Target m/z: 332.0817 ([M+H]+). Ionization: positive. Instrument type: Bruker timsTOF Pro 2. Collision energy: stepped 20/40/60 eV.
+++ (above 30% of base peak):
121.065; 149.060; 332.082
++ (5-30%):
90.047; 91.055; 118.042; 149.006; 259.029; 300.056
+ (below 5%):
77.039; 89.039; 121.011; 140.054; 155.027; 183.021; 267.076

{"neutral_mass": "331.0739", "precursor_ion": "C14H14N5O3S+", "formula": "C14H13N5O3S", "rdbe": "11", "smiles": "O(C)C(=O)c1ccc(CSc2nnc3nc(O)c(C)nn23)cc1"}
